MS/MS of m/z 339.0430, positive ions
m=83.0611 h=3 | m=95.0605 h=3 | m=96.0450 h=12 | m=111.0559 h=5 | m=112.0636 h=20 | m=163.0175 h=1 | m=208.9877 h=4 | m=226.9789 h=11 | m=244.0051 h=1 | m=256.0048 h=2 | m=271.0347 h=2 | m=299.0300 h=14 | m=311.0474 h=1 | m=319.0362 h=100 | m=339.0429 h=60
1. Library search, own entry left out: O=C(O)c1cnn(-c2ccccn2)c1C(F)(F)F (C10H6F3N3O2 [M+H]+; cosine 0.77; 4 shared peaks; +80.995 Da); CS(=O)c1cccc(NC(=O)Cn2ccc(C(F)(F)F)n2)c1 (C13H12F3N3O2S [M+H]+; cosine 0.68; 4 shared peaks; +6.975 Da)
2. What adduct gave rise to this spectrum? [M+H]+
3. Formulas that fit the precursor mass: C17H7F5O2 (-2.7 ppm), C12H10F4N2O3S (+2.7 ppm), C9H14F4N2O3S2 (-7.3 ppm); 128 CHNOPSFCl formulas within 10 ppm
4. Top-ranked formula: C12H10F4N2O3S
5. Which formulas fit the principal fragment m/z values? 319.0362 C12H10F3N2O3S+, 299.0300 C12H9F2N2O3S+, 226.9789 C7H3F4O2S+, 208.9877 C7H4F3O2S+, 112.0636 C5H8N2O+
6. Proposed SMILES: O=S(=O)(NCCc1cnoc1)c1cc(C(F)(F)F)ccc1F
7. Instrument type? Bruker timsTOF Pro 2
8. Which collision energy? 20 eV
9. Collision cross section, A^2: 171.2
